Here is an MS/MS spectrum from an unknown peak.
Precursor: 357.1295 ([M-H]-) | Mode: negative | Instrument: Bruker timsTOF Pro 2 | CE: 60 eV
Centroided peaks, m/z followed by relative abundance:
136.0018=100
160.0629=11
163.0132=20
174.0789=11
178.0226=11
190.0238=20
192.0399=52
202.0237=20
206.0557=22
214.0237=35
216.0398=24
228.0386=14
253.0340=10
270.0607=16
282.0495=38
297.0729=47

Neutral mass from [M-H]-: 357.1295 + 1.0073 = 358.1368 Da.
formula_candidates=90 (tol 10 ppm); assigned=C14H17F3N6O2; error=+0.7 ppm; rdbe=8
Interpretation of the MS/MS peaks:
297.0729 C11H8F3N6O-, loss of C3H8O
216.0398 C8H5F3N3O-, loss of C6H11N3O
214.0237 C8H3F3N3O-, loss of C6H13N3O
206.0557 C7H7F3N3O-, loss of C7H9N3O
202.0237 C7H3F3N3O-, loss of C7H13N3O
192.0399 C6H5F3N3O-, loss of C8H11N3O
163.0132 C5H2F3N2O-, loss of C9H14N4O
Fragment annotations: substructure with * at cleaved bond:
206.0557 *N(C)c1nc(OC)cc(C(F)(F)F)n1
163.0132 *Oc1cc(C(F)(F)F)nc(*)n1
What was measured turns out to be COc1cc(C(F)(F)F)nc(N(C)CC2OCCC2c2ncn[nH]2)n1, i.e. C14H17F3N6O2.
